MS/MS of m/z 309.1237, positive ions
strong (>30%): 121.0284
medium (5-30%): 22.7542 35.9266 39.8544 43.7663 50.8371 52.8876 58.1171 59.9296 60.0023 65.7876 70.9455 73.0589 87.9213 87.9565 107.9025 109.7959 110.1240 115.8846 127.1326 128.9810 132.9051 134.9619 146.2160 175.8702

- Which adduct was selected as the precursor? [M+H]+
- What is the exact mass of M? 308.1161
- Proposed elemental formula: C18H16N2O3
- What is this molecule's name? 2-ethoxy-N-[4-(1,3-oxazol-5-yl)phenyl]benzamide
- Any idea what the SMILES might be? CCOc1ccccc1C(=O)Nc1ccc(-c2cnco2)cc1
- Instrument: Bruker timsTOF Pro 2
- CE: 20/40/60 eV combined
- Collision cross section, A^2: 256.4
